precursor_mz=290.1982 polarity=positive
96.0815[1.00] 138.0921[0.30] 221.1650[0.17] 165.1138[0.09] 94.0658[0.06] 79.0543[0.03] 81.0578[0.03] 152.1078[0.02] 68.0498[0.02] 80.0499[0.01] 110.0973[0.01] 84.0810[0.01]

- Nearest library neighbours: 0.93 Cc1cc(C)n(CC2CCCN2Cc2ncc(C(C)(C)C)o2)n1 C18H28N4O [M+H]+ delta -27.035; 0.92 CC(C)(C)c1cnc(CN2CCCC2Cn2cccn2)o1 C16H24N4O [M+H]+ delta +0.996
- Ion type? [M+H]+
- Theoretical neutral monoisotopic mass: 289.1903
- Based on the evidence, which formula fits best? C15H23N5O
- Assigned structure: CC(C)(C)c1cnc(CN2CCCC2Cn2cncn2)o1
- Instrument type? Bruker timsTOF Pro 2
- Energy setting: 40 eV
- CCS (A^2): 172.3
